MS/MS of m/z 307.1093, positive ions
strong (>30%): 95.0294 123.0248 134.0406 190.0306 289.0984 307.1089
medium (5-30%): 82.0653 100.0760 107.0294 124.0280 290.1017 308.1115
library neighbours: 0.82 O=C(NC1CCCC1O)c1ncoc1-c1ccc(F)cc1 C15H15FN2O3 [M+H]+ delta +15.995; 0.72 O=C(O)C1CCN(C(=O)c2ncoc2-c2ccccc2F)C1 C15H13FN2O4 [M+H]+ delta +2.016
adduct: [M+H]+
formula: C15H15FN2O4
neutral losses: H2O (water) to 289.0984
smiles: O=C(c1cc(-c2ccc(F)cc2)on1)N1CC(O)CC1CO
name: (3S,5S)-1-[5-(4-fluorophenyl)-1,2-oxazole-3-carbonyl]-5-(hydroxymethyl)pyrrolidin-3-ol
instrument: Bruker timsTOF Pro 2
collision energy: stepped 20/40/60 eV
ccs: 170.3
